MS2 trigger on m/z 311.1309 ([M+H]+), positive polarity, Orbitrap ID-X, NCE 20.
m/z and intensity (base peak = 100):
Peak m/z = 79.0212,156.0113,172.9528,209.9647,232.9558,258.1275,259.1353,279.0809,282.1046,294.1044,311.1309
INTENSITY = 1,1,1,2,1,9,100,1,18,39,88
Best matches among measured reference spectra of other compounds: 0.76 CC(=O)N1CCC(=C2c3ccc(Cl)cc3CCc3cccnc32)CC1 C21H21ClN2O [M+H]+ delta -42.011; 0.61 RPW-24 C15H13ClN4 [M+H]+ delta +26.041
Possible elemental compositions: C19H19ClN2 (-0.2 ppm), C11H20ClF5N2 (+0.3 ppm), C9H19FN6O3S (+4.1 ppm); 19 CHNOPSFCl formulas within 5 ppm
Determine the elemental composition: C19H19ClN2
Which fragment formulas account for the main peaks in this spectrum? 294.1044 C19H17ClN+; 282.1046 C18H17ClN+; 259.1353 C19H17N+; 258.1275 C19H16N+
Likely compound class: Benzocycloheptapyridines
Structure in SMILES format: Clc1ccc2c(c1)CCc1cccnc1C2=C1CCNCC1
What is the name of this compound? Desloratadine
